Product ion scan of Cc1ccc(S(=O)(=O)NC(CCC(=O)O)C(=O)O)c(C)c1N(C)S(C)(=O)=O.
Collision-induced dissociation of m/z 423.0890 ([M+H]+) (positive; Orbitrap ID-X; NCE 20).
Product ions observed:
84.0439;1.00(C4H6NO+) 102.0545;0.10(C4H8NO2+) 121.0881;0.10 149.0831;0.11 150.0545;0.07 150.0911;0.05
165.0776;0.05 194.0628;0.18(C10H12NOS+) 212.0735;0.19(C10H14NO2S+) 294.0461;0.09 312.0567;0.17 359.0728;0.05(C14H19N2O5S2+)
405.0798;0.05
